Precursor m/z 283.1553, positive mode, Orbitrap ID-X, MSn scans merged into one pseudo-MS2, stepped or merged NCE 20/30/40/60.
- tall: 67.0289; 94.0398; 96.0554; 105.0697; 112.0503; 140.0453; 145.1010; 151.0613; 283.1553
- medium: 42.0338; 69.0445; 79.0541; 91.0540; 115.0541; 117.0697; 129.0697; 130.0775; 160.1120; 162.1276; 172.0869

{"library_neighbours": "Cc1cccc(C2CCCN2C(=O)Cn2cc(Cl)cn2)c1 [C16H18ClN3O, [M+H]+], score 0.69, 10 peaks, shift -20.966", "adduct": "[M+H]+", "neutral_mass": "282.1481", "formula": "C16H18N4O", "fragments": "151.0613 C6H7N4O+, 145.1010 C11H13+, 105.0697 C8H9+, 96.0554 C4H6N3+, 94.0398 C4H4N3+", "diagnostic_ions": "91.0540 = benzyl/tropylium", "smiles": "Cc1ccccc1C1CCN(C(=O)c2nccnc2N)C1"}
